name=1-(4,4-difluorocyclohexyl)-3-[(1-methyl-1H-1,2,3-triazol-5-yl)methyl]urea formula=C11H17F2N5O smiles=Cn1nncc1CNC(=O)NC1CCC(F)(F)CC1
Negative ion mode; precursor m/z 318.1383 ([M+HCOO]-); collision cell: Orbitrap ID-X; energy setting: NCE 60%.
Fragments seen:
strong (>30%): 44.998
medium (5-30%): 41.998 54.034 82.041
weak (<5%): 154.073
